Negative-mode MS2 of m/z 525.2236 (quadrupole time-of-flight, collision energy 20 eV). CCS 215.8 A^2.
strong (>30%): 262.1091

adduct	[2M-H]-
neutral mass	263.1158
formula	C14H17NO4
fragments	262.1091 C14H16NO4-
